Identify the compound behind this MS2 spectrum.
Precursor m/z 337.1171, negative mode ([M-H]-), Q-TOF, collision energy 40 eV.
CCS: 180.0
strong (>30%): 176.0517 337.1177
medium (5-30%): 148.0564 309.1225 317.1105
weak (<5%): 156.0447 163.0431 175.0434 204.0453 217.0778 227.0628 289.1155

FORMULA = C17H17F3N2O2
SMILES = Cc1cc(F)c2nc(O)cc(C(=O)N3CCC(C(F)F)CC3)c2c1
